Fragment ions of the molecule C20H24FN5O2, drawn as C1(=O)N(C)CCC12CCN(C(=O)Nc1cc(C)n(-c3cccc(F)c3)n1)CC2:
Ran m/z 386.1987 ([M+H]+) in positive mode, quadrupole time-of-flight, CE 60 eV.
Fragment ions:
#peak_mz,Abundance,ion
96.0815,23,C6H10N+
122.0407,10,
135.0483,45,
139.0872,14,
148.0562,61,
149.0531,36,
150.0715,20,
151.0672,14,
152.1066,11,C9H14NO+
163.0670,13,C9H8FN2+
167.1183,93,C9H15N2O+
169.1344,66,C9H17N2O+
175.0677,24,C10H8FN2+
178.0423,9,
190.0783,12,C10H9FN3+
218.0729,100,C11H9FN3O+
